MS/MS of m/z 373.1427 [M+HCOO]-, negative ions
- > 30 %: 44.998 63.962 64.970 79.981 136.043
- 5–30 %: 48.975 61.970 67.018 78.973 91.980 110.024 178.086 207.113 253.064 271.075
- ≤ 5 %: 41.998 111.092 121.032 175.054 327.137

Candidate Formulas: C15H27ClF2OS (+1.8 ppm), C13H26FO6P (-1.8 ppm), C15H24N2O4S (-3.6 ppm), C11H26ClN4O3P (+4.2 ppm); 25 CHNOPSFCl formulas within 5 ppm
Formula: C15H24N2O4S
Precursor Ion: C16H25N2O6S-
Smiles: CCCCS(=O)(=O)NCC1CCN(C(=O)c2ccoc2)CC1
Instrument: Orbitrap ID-X
Collision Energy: NCE 60
